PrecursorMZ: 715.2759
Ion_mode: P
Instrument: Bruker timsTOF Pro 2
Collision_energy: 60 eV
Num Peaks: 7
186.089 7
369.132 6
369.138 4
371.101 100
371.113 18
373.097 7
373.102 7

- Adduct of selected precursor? [2M+Na]+
- Give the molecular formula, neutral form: C20H18N4O2
- What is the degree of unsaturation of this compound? 14
- Structure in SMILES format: Cc1[nH]c(=O)c(C#N)c(C)c1CCC(=O)Nc1cccc2cccnc12
- What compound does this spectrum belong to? 3-(5-cyano-2,4-dimethyl-6-oxo-1,6-dihydropyridin-3-yl)-N-(quinolin-8-yl)propanamide
